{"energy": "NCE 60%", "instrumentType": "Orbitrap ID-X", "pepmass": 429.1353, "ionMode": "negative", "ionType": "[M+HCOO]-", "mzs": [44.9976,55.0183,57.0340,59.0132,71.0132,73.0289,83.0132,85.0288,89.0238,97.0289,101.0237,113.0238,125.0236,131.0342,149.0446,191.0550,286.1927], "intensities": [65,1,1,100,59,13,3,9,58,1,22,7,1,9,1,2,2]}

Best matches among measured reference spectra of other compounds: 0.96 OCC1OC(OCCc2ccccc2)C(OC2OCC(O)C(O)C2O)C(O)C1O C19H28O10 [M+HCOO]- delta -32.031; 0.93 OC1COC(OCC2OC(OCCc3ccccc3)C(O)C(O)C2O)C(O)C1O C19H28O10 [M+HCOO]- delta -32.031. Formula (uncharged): C13H24N2O11. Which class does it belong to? Organooxygen compounds. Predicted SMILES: O(CC1OC(OCN=[N+](C)[O-])C(O)C(O)C1O)C1OCC(O)C(O)C1O. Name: Macrozamin. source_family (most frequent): Zamiaceae.
